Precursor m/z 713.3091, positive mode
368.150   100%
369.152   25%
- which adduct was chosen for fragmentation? [2M+Na]+
- Give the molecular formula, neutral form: C17H20FN5O2
- Report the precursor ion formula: C34H40F2N10NaO4+
- Which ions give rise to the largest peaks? 368.150 C17H20FN5NaO2+
- Instrument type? Bruker timsTOF Pro 2
- Collision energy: 40 eV
- CCS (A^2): 263.9
